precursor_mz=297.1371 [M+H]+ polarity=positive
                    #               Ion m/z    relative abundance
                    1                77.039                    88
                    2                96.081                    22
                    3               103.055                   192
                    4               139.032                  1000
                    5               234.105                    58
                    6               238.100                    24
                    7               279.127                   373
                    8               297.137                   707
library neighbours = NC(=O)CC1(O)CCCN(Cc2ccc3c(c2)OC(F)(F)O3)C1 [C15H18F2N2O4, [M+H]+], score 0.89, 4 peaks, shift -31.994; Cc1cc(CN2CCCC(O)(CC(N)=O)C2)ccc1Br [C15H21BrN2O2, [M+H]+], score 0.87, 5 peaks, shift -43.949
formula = C15H21ClN2O2
precursor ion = C15H22ClN2O2+
fragments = 279.127 C15H20ClN2O+; 234.105 C14H17ClN+; 139.032 C8H8Cl+; 103.055 C8H7+; 77.039 C6H5+
smiles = Cc1cccc(Cl)c1CN1CCCC(O)(CC(N)=O)C1
instrument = Bruker timsTOF Pro 2
collision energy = stepped 20/40/60 eV
ccs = 163.2
